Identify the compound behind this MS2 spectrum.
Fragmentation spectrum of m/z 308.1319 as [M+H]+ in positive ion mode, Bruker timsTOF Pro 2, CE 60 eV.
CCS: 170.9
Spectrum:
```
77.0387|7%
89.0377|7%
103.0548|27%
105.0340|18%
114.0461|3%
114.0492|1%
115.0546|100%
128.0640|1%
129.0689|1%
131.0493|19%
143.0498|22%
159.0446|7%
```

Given [M+H]+, one obtains M = 308.1319 - 1.0073 = 307.1246 Da.
Formula: C16H21NO3S, +1.3 ppm, RDBE 7 (one of 32 candidates at 10 ppm).
Formulas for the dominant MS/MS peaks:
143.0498 C10H7O+, loss of C6H15NO2S
115.0546 C9H7+, loss of C7H15NO3S
77.0387 C6H5+, loss of C10H17NO3S; phenyl
The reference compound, CCCOc1ccc(S(=O)(=O)NC(C)C)c2ccccc12, has the formula C16H21NO3S.
